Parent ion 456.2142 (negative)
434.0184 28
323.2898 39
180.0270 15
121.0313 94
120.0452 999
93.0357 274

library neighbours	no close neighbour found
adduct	[M+HCOO]-
neutral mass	411.2158
candidate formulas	C23H29N3O4 (+0.5 ppm), C15H34ClN7O2S (-5.7 ppm), C18H35F2N3OS2 (-7.2 ppm), C28H29NO2 (-9.3 ppm); 74 CHNOPSFCl formulas within 10 ppm
formula	C23H29N3O4
fragments	121.0313 C7H5O2-, 120.0452 C7H6NO-, 93.0357 C6H5O-
rdbe	11
smiles	COc1ccc(CCNC(=O)NC2CCN(C(=O)c3ccccc3)CC2)cc1OC
instrument	Bruker timsTOF Pro 2
collision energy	60 eV
ccs	211.8
